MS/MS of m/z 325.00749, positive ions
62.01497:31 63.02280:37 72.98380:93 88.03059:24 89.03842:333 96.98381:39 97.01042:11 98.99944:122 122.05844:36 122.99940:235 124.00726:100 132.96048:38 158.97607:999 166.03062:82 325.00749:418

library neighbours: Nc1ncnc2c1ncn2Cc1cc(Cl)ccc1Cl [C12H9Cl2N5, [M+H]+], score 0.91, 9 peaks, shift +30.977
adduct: [M+H]+
candidate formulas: C13H10Cl2N4S (-0.3 ppm), C10H10ClF5O2S (-2.5 ppm), C13H3F3N2O5 (+2.5 ppm), C9H7F6O4P (+4.9 ppm); 55 CHNOPSFCl formulas within 5 ppm
formula: C13H10Cl2N4S
precursor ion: C13H11Cl2N4S+
fragments: 158.97607 C7H5Cl2+; 122.99940 C7H4Cl+; 89.03842 C7H5+
groups: thioether; benzene ring; pyrimidine; aryl chloride
smiles: Cc1cc(SCc2ccc(Cl)cc2Cl)n2ncnc2n1
instrument: Orbitrap ID-X, MSn scans merged into one pseudo-MS2
collision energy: merged NCE 20/30/40/60
